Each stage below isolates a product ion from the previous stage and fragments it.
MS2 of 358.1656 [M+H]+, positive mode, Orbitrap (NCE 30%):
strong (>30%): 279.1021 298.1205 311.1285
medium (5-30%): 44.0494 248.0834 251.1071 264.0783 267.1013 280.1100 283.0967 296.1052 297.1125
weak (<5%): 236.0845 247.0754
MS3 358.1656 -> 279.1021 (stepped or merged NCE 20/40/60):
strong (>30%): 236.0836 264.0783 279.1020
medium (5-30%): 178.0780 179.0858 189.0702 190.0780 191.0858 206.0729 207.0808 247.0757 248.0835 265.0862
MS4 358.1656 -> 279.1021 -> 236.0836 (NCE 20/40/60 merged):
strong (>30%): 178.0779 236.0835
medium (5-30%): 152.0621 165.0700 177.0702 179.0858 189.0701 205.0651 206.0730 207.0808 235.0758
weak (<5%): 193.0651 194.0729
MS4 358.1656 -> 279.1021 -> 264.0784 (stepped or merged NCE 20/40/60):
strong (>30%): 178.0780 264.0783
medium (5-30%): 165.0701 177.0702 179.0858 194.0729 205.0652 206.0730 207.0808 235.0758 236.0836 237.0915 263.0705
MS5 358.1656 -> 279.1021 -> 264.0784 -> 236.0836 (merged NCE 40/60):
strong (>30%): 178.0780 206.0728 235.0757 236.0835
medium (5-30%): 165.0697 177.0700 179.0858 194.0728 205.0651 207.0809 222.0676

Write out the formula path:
C20H24NO5+ -(C2H9NO2)-> C18H15O3+ -(C2H3O)-> C16H12O2+
C20H24NO5+ -(C2H9NO2)-> C18H15O3+ -(CH3)-> C17H12O3+ -(CO)-> C16H12O2+
Formula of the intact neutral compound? C20H23NO5. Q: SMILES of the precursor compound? COc1cc2c(cc1O)CC1c3c(cc(OC)c(OC)c3-2)CC[N+]1(C)[O-]. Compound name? Rogersine beta-N-oxide.
